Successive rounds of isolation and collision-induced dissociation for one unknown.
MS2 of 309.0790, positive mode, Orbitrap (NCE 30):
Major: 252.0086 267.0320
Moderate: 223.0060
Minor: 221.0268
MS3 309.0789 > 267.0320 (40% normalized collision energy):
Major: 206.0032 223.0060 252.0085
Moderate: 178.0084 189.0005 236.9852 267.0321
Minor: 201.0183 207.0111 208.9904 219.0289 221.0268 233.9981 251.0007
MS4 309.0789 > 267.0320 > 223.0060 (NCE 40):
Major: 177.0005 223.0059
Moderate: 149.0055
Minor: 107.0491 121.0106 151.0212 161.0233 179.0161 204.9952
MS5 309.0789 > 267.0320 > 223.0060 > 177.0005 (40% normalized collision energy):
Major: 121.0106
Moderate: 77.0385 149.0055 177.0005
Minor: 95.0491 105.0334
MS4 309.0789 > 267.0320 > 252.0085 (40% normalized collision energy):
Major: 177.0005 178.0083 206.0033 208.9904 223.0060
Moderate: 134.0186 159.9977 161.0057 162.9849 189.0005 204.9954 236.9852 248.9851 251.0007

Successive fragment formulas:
C15H17O5S+ -(C3H6)-> C12H11O5S+ -(C2H4O)-> C10H7O4S+ -(CH2O2)-> C9H5O2S+
C15H17O5S+ -(C3H6)-> C12H11O5S+ -(CH3)-> C11H8O5S+
{"adduct": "[M+H]+", "formula": "C15H16O5S", "class": "Isothiochromenes", "smiles": "COc1ccc2cc(C(=O)OC(C)C)sc(=O)c2c1OC"}
